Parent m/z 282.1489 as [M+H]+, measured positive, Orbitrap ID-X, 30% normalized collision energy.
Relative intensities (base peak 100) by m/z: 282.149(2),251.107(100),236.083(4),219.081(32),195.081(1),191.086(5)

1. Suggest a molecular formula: C18H19NO2
2. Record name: (-)-Lirinidine
3. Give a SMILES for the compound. COc1cc2c3c(c1O)-c1ccccc1CC3N(C)CC2
